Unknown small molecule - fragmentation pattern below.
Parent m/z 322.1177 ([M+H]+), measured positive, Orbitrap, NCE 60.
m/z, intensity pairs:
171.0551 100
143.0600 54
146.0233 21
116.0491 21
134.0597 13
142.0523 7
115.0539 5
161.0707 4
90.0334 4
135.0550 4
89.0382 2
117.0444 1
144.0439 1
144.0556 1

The [M+H]+ assignment implies a neutral mass of 322.1177 - 1.0073 = 321.1104 Da.
My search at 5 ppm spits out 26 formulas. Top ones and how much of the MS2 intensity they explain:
C13H16ClN7O -0.2 ppm, 91%
C12H16N7O2P +0.4 ppm, 100%
C11H12FN9O2 +1.9 ppm, 100%
C18H15N3O3 -2.9 ppm, 100%
Tie-break: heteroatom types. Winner C18H15N3O3 (-2.9 ppm, RDBE 13); runner-up C12H16N7O2P needs more element kinds.
What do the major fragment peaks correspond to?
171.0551 C10H7N2O+, loss of C8H9NO2
146.0233 C8H4NO2+, loss of C10H12N2O
143.0600 C9H7N2+, loss of C9H9NO3
142.0523 C9H6N2+, loss of C9H10NO3
134.0597 C8H8NO+, loss of C10H8N2O2
90.0334 C6H4N+, loss of C12H12N2O3
Explained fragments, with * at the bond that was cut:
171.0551 *C(=O)c1ccc(-n2cccn2)cc1
146.0233 *C(=O)Nc1ccccc1C(*)=O
143.0600 *c1ccc(-n2cccn2)cc1
142.0523 *c1ccc(-n2cccn2)cc1
Correct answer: c1(-n2cccn2)ccc(C(=O)Nc2ccccc2C(=O)OC)cc1 with formula C18H15N3O3
